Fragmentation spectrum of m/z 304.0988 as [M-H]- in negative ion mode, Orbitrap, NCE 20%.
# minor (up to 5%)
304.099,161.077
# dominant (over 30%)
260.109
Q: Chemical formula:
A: C16H16FNO4
Q: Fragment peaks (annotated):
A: 260.109 C15H15FNO2-
Q: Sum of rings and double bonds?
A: 9
Q: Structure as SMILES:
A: CCN(C(=O)c1cc(C(=O)O)co1)C(C)c1ccc(F)cc1
